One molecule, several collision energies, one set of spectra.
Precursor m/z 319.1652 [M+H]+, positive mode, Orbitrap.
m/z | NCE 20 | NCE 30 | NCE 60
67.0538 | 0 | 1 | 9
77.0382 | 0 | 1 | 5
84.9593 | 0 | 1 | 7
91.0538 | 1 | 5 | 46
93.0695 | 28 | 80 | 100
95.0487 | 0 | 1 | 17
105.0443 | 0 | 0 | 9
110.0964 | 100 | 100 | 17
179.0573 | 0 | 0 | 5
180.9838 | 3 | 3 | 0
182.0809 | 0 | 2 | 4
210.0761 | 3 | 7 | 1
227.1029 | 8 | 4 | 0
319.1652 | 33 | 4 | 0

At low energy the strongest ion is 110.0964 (C7H12N+), but at high energy 93.0695 (C7H9+) outgrows it.
Question: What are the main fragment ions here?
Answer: 110.0964 C7H12N+; 95.0487 C6H7O+; 93.0695 C7H9+; 91.0538 C7H7+
Question: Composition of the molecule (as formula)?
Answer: C17H22N2O4
Question: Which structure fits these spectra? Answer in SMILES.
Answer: O(C)c1cc(NC(=O)N2C3C=CCC2CC3)cc(OC)c1OC
